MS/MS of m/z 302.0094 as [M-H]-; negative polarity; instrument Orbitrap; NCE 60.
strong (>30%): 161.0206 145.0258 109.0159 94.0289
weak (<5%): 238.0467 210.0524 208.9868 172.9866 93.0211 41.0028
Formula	C12H8F3NO3S
Smiles	c1(O)ccc(S(=O)(=O)c2cccc(C(F)(F)F)c2)nc1
